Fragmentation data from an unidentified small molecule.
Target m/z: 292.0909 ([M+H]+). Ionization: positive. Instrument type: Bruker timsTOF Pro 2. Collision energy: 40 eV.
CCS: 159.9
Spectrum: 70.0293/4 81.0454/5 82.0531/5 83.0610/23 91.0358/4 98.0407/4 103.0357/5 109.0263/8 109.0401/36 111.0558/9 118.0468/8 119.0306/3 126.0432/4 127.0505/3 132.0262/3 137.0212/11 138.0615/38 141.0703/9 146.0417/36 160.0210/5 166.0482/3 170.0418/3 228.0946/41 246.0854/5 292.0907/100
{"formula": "C11H12F3N3O3", "groups": "carboxylic acid; amide; pyrrolidine; imidazole; trifluoromethyl", "smiles": "Cn1cncc1C(=O)N1CCC(C(=O)O)(C(F)(F)F)C1", "name": "1-(1-methyl-1H-imidazole-5-carbonyl)-3-(trifluoromethyl)pyrrolidine-3-carboxylic acid"}
